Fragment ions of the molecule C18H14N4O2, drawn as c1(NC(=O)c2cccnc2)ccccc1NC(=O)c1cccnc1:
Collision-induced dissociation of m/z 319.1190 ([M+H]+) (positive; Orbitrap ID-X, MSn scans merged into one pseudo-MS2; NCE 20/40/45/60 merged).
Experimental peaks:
(319.1188 1000)
(78.0337 473)
(106.0286 437)
(51.0229 380)
(197.0709 273)
(301.1086 225)
(65.0384 136)
(80.0492 82)
(240.0769 64)
(96.0442 38)
(93.0333 37)
(50.0151 34)
